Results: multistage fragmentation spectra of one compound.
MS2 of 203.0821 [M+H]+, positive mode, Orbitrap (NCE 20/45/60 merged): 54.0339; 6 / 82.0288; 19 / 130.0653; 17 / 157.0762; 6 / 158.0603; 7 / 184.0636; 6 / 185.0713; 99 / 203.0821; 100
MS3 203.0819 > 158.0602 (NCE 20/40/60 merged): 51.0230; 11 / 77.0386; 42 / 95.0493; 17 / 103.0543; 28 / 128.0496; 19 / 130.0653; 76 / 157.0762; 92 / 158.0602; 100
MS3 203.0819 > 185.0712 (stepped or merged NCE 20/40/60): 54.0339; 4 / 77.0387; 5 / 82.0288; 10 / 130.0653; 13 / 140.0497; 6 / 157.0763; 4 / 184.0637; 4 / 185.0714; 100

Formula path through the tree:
C11H11N2O2+ -(CH3NO)-> C10H8NO+
C11H11N2O2+ -(H2O)-> C11H9N2O+
FORMULA: C11H10N2O2
SMILES: O=c1c2ccccc2nc2n1CCC2O
NAME: Vasicinone
REPORTED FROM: Justicia adhatoda, Peganum harmala, Peganum nigellastrum, among others
